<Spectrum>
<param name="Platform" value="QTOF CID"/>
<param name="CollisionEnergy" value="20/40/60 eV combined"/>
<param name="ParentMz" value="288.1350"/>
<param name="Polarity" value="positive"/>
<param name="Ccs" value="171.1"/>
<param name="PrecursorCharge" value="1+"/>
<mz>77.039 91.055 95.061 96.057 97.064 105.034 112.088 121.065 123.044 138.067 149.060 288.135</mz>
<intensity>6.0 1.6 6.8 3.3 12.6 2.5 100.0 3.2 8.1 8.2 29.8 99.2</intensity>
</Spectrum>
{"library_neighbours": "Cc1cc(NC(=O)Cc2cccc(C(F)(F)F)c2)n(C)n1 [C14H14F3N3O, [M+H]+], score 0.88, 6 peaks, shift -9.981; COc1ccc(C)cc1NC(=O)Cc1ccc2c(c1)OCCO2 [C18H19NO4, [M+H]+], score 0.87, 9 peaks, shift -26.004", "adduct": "[M+H]+", "candidate_formulas": "C15H17N3O3 (+2.5 ppm), C12H24ClF2NS (-3.1 ppm), C10H18ClN7O (+5.5 ppm), C15H20ClF2N (+8.7 ppm); 27 CHNOPSFCl formulas within 10 ppm", "formula": "C15H17N3O3", "smiles": "Cc1cc(NC(=O)Cc2ccc3c(c2)OCCO3)n(C)n1"}
